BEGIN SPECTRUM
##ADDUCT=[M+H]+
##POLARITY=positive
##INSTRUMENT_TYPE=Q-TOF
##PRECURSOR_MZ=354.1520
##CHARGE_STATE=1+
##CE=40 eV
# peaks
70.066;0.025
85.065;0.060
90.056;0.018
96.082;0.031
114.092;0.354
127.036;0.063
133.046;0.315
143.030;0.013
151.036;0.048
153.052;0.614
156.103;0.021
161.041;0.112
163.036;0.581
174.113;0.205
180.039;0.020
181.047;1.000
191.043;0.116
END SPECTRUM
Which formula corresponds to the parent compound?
C18H21F2NO4
SMILES:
O=C(O)CCN(CC1CCCO1)C(=O)C1CC1c1cccc(F)c1F
